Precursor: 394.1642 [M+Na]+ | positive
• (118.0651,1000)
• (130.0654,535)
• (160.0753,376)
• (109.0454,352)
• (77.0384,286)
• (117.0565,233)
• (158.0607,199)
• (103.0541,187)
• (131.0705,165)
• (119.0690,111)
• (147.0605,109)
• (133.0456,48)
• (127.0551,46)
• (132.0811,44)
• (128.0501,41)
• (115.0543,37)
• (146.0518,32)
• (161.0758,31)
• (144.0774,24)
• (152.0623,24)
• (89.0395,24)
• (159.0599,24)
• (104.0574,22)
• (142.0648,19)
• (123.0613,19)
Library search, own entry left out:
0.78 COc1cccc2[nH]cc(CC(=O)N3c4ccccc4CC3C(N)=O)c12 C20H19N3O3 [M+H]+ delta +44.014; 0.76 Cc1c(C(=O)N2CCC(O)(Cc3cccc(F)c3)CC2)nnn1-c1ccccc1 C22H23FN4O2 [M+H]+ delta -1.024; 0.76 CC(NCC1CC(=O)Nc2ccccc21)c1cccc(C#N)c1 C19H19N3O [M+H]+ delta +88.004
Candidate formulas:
C22H21N5O (+1.0 ppm), C14H25N7O3S (+2.7 ppm), C17H27FN3O3P (-6.5 ppm); 55 CHNOPSFCl formulas within 10 ppm
What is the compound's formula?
C22H21N5O
Give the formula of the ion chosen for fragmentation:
C22H21N5NaO+
Write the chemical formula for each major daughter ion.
130.0654 C9H8N+, 118.0651 C8H8N+, 77.0384 C6H5+
Are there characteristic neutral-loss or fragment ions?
77.0384 = phenyl
SMILES:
Cc1cccc(N(Cc2ccccc2)C(=O)c2nc3nc(C)cc(C)n3n2)c1
Instrument:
Bruker timsTOF Pro 2
CE:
60 eV
CCS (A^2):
201.1
